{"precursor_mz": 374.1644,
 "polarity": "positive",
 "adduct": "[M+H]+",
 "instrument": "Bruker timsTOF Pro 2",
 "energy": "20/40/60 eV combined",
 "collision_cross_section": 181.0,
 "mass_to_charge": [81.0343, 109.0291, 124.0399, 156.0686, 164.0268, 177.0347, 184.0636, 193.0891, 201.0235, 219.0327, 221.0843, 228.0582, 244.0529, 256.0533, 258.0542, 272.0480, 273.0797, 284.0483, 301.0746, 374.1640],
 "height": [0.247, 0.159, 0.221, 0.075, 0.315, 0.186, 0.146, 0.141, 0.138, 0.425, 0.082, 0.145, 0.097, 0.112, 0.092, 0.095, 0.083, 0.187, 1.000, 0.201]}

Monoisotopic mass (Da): 373.1557
Assignment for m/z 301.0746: C16H14ClN2O2+
Deduce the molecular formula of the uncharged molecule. C20H24ClN3O2
Unsaturation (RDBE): 10
2D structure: CCN(CC)Cc1ccc(C(=O)NCCc2c[nH]c3c(Cl)cccc23)o1
